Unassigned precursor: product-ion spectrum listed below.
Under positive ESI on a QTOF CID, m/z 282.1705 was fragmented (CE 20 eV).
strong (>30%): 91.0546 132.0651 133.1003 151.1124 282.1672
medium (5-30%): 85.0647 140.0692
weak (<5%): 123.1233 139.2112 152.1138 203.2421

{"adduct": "[M+H]+", "formula": "C15H23NO4", "smiles": "O=C(O)C1CN(C(=O)C2CC2C2CCCCC2)CCO1"}
